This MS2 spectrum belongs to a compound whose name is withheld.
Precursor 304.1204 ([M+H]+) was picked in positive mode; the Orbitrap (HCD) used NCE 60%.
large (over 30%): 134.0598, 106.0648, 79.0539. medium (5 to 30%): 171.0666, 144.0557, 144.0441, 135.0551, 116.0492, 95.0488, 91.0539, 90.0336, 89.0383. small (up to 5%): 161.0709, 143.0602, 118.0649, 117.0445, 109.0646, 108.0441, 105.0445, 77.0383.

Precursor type [M+H]+; M(neutral) = 304.1204 - 1.0073 = 303.1131 Da.
17 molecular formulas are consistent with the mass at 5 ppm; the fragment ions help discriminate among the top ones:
C14H14FN5O2 -0.1 ppm, 100%
C15H18N3O2P -1.8 ppm, 97%
C16H18ClN3O -2.4 ppm, 97%
C17H13N5O +3.7 ppm, 100%
Fragment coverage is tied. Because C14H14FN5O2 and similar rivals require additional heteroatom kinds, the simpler C17H13N5O is chosen (+3.7 ppm; RDBE 14).
Explaining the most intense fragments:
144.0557 C8H6N3+, loss of C9H8N2O
144.0441 C9H6NO+, loss of C8H8N4
143.0602 C9H7N2+, loss of C8H7N3O
95.0488 C6H7O+, loss of C11H7N5
79.0539 C6H7+, loss of C11H7N5O
Assign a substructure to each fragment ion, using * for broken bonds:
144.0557 *c1ccc(-n2cncn2)cc1
143.0602 *c1ncnc2ccc(C)cc12
95.0488 *Oc1ccc(*)cc1
79.0539 *c1ccc(*)cc1
Our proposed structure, Cc1ccc2ncnc(Oc3ccc(-n4cncn4)cc3)c2c1, matches the formula C17H13N5O.
